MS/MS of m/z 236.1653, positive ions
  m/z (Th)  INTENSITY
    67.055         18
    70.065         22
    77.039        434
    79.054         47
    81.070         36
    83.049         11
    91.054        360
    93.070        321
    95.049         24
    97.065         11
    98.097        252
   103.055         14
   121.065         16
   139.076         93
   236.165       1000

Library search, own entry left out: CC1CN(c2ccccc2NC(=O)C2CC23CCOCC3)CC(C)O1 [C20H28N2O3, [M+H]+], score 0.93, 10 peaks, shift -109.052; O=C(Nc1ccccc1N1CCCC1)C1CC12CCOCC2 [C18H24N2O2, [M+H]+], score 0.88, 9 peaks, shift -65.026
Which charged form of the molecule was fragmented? [M+H-H2O]+
What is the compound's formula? C14H23NO3
Composition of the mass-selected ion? C14H22NO2+
Degrees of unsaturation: 4
Structure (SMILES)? CN(CC1(CO)CC1)C(=O)C1CC12CCOCC2
Instrument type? Bruker timsTOF Pro 2
Which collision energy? 20/40/60 eV combined
Collision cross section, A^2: 153.6
